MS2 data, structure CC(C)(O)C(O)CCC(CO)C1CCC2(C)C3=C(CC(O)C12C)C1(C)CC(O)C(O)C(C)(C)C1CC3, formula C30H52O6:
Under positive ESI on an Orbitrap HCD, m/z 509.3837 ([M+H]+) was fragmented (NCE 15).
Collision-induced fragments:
[
(109.1012 6) = C8H13+
(129.0910 20) = C7H13O2+
(143.1068 17) = C8H15O2+
(167.1433 8) = C11H19O+
(277.2167 5) = C18H29O2+
(283.2063 4) = C20H27O+
(285.2219 17) = C20H29O+
(329.2479 4) = C22H33O2+
(407.3314 5)
(419.3315 15)
(425.3420 10) = C29H45O2+
(437.3419 25) = C30H45O2+
(443.3524 16) = C29H47O3+
(455.3522 100) = C30H47O3+
(461.3629 13) = C29H49O4+
(473.3625 27) = C30H49O4+
]
